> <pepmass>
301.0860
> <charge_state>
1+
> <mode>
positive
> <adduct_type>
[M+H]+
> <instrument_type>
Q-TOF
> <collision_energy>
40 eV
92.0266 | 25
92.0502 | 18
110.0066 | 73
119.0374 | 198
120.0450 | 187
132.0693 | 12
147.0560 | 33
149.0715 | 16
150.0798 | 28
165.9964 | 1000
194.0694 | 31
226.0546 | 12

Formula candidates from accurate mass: C12H16N2O5S (+2.4 ppm), C10H21O6PS (-3.1 ppm), C12H17ClN4OS (-8.1 ppm); 57 CHNOPSFCl formulas within 10 ppm. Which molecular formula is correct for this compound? C12H16N2O5S. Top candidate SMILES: CCCS(=O)(=O)Nc1ccccc1C(=O)NCC(=O)O.
